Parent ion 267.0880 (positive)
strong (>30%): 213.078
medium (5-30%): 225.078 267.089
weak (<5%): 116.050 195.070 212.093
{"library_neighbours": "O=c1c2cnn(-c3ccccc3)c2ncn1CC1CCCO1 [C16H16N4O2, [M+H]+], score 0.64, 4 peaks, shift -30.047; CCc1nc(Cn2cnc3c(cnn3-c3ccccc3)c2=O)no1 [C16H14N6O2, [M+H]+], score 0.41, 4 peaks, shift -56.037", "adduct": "[M+H-NH3]+", "candidate_formulas": "C11H22FNO2S2 (-1.2 ppm), C14H13N5O2 (+1.2 ppm), C11H14FN5O3 (-2.8 ppm); 21 CHNOPSFCl formulas within 10 ppm", "formula": "C14H13N5O2", "fragments": "225.078 C12H9N4O+, 213.078 C11H9N4O+", "smiles": "N#Cc1ccc(C(=O)Nc2ccn(CCC(N)=O)n2)cc1", "name": "N-[1-(2-carbamoylethyl)-1H-pyrazol-3-yl]-4-cyanobenzamide", "instrument": "Bruker timsTOF Pro 2", "collision_energy": "20 eV", "ccs": "164.3"}
